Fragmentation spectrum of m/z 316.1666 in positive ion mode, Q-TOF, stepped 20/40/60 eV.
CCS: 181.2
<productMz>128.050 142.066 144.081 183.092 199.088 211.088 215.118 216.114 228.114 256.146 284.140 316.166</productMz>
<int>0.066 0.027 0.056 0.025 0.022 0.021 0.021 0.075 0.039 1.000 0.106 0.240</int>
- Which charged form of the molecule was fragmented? [M+H]+
- Candidate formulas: C17H21N3O3 (+3.3 ppm), C17H21F4N (-5.4 ppm), C12H19F2N7O (-8.2 ppm); 33 CHNOPSFCl formulas within 10 ppm
- What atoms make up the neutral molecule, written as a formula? C17H21N3O3
- Note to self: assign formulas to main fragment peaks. 284.140 C16H18N3O2+, 256.146 C15H18N3O+, 228.114 C13H14N3O+, 216.114 C12H14N3O+, 128.050 C9H6N+
- Sum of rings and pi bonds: 9
- Proposed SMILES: CCNC(=O)c1cc(NC(=O)C(C)(C)OC)nc2ccccc12
